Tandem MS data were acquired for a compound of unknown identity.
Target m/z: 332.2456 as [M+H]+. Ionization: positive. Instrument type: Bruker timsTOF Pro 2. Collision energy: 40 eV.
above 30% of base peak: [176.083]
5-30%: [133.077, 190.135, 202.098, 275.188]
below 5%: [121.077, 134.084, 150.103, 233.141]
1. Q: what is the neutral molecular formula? C18H29N5O
2. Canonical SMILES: CN1CCN(c2ccc(CNC(=O)NC3CCCCC3)cn2)CC1
